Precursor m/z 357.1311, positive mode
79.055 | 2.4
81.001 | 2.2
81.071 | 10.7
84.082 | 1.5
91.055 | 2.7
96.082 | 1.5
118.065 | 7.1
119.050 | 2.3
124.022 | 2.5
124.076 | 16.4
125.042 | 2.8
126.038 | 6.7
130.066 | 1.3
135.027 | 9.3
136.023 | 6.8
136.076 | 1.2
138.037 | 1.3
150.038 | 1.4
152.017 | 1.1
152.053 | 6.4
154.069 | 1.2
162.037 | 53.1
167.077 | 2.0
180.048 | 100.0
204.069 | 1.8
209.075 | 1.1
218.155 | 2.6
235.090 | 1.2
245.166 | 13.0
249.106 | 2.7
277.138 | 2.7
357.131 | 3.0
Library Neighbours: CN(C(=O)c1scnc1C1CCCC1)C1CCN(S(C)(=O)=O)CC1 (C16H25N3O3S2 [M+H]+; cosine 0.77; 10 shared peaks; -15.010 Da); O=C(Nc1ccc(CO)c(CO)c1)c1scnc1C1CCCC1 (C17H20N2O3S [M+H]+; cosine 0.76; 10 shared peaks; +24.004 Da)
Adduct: [M+H]+
Candidate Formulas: C16H24N2O3S2 (+2.8 ppm), C11H16F4N6O3 (+5.1 ppm), C14H13FN10O (-5.5 ppm), C14H23F3N2OS2 (+9.6 ppm); 90 CHNOPSFCl formulas within 10 ppm
Formula: C16H24N2O3S2
Rdbe: 6
Smiles: CS(=O)(=O)CC1CCCCN1C(=O)c1scnc1C1CCCC1
Instrument: Bruker timsTOF Pro 2
Collision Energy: 40 eV
Ccs: 179.2
